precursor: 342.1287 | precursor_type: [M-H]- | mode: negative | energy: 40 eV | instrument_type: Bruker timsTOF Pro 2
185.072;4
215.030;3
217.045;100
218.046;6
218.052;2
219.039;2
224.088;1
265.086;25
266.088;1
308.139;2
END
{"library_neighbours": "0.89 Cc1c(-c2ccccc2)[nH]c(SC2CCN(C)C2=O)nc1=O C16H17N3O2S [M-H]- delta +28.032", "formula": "C18H21N3O2S", "fragments": "217.045 C11H9N2OS-, 185.072 C11H9N2O-", "groups": "lactam, thioether, benzene ring, pyrimidine", "smiles": "Cc1c(-c2ccccc2)[nH]c(SC2CCN(C(C)C)C2=O)nc1=O", "name": "5-methyl-2-{[2-oxo-1-(propan-2-yl)pyrrolidin-3-yl]sulfanyl}-6-phenyl-1,4-dihydropyrimidin-4-one"}
